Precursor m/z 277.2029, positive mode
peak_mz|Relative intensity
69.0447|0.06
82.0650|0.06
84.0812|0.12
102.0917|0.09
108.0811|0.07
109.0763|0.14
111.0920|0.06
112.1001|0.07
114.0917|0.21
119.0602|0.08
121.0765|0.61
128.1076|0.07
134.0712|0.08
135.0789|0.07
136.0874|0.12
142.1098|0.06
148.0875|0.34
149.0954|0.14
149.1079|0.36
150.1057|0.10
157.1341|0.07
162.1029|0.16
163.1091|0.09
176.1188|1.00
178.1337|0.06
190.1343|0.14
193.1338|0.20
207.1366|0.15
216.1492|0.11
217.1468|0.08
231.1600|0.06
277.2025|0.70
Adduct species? [M+H]+. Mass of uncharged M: 276.1950. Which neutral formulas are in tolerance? C12H25FN4O2 (-1.9 ppm), C15H24N4O (+2.2 ppm), C15H32S2 (+3.9 ppm), C8H21FN10 (+7.8 ppm); 8 CHNOPSFCl formulas within 10 ppm. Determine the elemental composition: C15H24N4O. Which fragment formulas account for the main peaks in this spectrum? 207.1366 C11H17N3O+; 190.1343 C11H16N3+; 176.1188 C10H14N3+; 162.1029 C9H12N3+; 148.0875 C8H10N3+; 121.0765 C7H9N2+; 114.0917 C6H12NO+; 109.0763 C6H9N2+. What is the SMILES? CC1CN(c2ccnc(C3CC3)n2)CC(C)N1CCO. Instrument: Bruker timsTOF Pro 2. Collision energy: 40 eV. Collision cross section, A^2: 168.4.
